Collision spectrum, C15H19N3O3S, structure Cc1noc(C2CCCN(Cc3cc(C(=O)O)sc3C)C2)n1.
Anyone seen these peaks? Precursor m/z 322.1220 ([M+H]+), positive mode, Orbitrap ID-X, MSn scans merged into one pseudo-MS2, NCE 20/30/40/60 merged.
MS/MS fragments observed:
strong (>30%): 155.016 [C7H7O2S+]
medium (5-30%): 44.979 65.039 [C5H5+] 67.054 [C5H7+] 78.046 [C6H6+] 95.049 109.011 [C6H5S+] 111.026 [C6H7S+] 127.021 [C6H7OS+] 322.122 [C15H20N3O3S+]
weak (<5%): 51.023 [C4H3+] 58.995 70.995 85.011 [C4H5S+] 137.006 [C7H5OS+] 168.113 [C8H14N3O+]
